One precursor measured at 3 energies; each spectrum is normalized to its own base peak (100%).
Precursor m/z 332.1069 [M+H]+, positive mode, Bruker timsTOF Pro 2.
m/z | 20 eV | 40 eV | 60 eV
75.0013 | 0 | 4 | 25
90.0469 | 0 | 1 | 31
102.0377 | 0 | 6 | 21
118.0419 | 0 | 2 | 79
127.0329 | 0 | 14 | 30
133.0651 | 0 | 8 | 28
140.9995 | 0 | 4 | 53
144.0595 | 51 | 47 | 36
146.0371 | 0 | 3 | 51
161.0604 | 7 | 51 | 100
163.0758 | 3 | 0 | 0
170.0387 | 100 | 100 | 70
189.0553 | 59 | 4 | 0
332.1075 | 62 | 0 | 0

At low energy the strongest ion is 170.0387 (C6H8N3OS+), but at high energy 161.0604 (C10H9O2+) outgrows it.
Give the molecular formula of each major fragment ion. 189.0553 C11H9O3+, 170.0387 C6H8N3OS+, 161.0604 C10H9O2+, 144.0595 C5H10N3S+, 133.0651 C9H9O+, 127.0329 C5H7N2S+, 90.0469 C7H6+
Which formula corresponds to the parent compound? C16H17N3O3S
Enter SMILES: C(C(=O)Nc1nnc(CCC)s1)c1coc2ccc(OC)cc12
